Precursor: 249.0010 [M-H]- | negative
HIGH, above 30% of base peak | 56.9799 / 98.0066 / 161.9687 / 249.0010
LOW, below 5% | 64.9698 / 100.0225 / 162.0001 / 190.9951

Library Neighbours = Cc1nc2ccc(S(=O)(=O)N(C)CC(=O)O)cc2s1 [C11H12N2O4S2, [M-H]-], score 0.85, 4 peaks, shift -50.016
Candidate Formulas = C7H10N2O4S2 (+0.3 ppm), C5H10ClF2N2O3P (-1.1 ppm), C7H7F5O2S (-1.7 ppm); 17 CHNOPSFCl formulas within 5 ppm
Formula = C7H10N2O4S2
Fragments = 161.9687 C4H4NO2S2-; 98.0066 C4H4NS-
Smiles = Cc1ncc(S(=O)(=O)N(C)CC(=O)O)s1
Instrument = Orbitrap ID-X
Collision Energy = merged NCE 15/20/60
